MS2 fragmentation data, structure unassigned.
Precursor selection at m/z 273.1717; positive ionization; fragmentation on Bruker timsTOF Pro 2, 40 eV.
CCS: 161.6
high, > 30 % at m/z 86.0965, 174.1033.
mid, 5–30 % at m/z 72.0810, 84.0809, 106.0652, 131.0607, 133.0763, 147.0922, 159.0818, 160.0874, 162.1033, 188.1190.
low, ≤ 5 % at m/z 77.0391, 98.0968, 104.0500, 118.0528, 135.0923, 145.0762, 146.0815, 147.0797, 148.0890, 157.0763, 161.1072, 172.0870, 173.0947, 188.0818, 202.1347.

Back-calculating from [M+H]+, 273.1717 - 1.0073 yields a neutral mass of 272.1644 Da.
11 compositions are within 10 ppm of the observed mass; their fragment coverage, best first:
C15H20N4O +2.6 ppm, 97%
C8H17FN10 +8.3 ppm, 93%
C12H21FN4O2 -1.6 ppm, 31%
C13H25N2O2P -3.5 ppm, 29%
C12H24N4OS -9.8 ppm, 29%
Checked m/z 148.0890 again - fits C8H10N3+ under C15H20N4O, nothing fits under C8H17FN10.
Top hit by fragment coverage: C15H20N4O [+2.6 ppm, RDBE 8]
Fragment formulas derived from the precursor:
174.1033 C10H12N3+, loss of C5H9NO
162.1033 C9H12N3+, loss of C6H9NO
160.0874 C9H10N3+, loss of C6H11NO
86.0965 C5H12N+, loss of C10H9N3O
72.0810 C4H10N+, loss of C11H11N3O
Likely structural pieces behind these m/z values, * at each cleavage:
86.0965 *CCCN(*)CC
72.0810 *CCN(*)CC
Solution: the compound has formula C15H20N4O and SMILES CCN1CCCN(c2nc(C)cc(C)c2C#N)CC1=O.
